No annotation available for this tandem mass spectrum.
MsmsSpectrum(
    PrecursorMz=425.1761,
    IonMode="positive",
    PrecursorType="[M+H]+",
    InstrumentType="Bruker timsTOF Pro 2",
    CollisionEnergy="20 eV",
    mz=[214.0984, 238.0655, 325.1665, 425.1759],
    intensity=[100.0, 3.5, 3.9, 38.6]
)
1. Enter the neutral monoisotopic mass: 424.1681
2. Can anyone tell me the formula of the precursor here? C21H25N6O2S+
3. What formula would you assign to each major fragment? 325.1665 C18H21N4O2+; 214.0984 C12H12N3O+
4. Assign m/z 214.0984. C12H12N3O+
5. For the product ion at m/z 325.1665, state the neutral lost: C3H4N2S
6. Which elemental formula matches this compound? C21H24N6O2S
7. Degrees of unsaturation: 13
8. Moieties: amide; pyridine; piperidine; pyrazole; thiazole
9. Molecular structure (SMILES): CC(C)c1c(C(=O)N2CCCC(C(=O)Nc3nccs3)C2)cnn1-c1ccccn1
